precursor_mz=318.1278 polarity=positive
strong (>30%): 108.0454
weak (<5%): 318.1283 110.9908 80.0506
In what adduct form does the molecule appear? [M+H]+. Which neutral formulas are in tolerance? C14H13F2N7 (+1.5 ppm), C16H19N3O2S (+2.3 ppm), C12H25ClFNO3S (-7.1 ppm); 50 CHNOPSFCl formulas within 10 ppm. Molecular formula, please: C16H19N3O2S. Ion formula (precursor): C16H20N3O2S+. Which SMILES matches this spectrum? Cn1ccc(C(=O)N2CCC(NC(=O)c3ccsc3)CC2)c1. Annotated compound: N-[1-(1-methyl-1H-pyrrole-3-carbonyl)piperidin-4-yl]thiophene-3-carboxamide. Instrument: Bruker timsTOF Pro 2. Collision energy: stepped 20/40/60 eV. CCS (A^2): 178.4.
